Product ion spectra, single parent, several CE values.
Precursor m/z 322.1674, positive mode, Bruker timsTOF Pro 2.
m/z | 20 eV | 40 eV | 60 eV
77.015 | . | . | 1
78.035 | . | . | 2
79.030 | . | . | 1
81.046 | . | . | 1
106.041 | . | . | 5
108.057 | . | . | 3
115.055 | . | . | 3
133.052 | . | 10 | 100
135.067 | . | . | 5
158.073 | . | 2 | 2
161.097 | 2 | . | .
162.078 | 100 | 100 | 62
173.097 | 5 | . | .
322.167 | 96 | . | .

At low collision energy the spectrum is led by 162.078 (C7H8N5+); at high energy, 133.052 (C6H5N4+) takes over.
What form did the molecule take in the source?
[M+H]+
Exercise: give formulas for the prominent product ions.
162.078 C7H8N5+; 133.052 C6H5N4+
Suggest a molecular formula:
C18H19N5O
SMILES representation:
COc1cccc(C2=CCN(c3ncnc4c3cnn4C)CC2)c1
